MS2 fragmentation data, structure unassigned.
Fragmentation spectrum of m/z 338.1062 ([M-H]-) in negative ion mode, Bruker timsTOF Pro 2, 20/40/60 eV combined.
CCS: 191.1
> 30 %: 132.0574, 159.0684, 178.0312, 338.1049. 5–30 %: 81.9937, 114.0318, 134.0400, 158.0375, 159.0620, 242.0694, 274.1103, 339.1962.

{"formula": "C17H14FN5O2", "smiles": "O=C(CNC(=O)c1ccccc1F)Nc1cccc(-n2cnnc2)c1"}
